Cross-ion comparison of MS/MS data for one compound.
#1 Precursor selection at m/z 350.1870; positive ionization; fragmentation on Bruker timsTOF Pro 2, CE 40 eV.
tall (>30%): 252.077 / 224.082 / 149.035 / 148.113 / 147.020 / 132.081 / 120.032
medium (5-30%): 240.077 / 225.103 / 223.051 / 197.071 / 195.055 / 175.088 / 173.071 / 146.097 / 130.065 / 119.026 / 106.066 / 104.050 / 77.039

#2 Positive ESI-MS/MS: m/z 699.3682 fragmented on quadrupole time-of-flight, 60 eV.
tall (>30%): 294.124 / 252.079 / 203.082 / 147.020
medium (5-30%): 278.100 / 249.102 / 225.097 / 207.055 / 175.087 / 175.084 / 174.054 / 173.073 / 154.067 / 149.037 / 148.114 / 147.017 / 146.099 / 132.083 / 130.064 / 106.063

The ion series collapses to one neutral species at 349.1797 from 350.1870 as [M+H]+; 349.1805 from 699.3682 as [2M+H]+.
MolecularFormula: C21H23N3O2. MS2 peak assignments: from the [2M+H]+ precursor, 175.087 C10H11N2O+; 173.073 C10H9N2O+; 148.114 C10H14N+; 147.020 C7H3N2O2+; 146.099 C10H12N+. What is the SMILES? c1ccc(N(C(=O)c2cnc3onc(C(C)(C)C)c3c2)C2CC2C)cc1. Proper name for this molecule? 3-tert-butyl-N-(2-methylcyclopropyl)-N-phenyl-[1,2]oxazolo[5,4-b]pyridine-5-carboxamide.
